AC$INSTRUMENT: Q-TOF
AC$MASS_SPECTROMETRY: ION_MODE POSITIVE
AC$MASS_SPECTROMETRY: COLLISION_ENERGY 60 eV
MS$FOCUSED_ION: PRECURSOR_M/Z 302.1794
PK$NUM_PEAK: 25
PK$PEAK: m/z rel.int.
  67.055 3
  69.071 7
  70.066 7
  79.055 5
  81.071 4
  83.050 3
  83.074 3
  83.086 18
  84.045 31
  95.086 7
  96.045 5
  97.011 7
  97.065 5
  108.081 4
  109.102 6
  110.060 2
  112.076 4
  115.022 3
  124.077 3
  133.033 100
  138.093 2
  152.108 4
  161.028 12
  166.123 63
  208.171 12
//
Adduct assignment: [M+H]+. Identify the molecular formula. C15H27NO3S. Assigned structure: CCC(C)(C)C1CCCN1C(=O)CC1CCS(=O)(=O)C1. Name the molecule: 3-{2-[2-(2-methylbutan-2-yl)pyrrolidin-1-yl]-2-oxoethyl}-1lambda6-thiolane-1,1-dione.
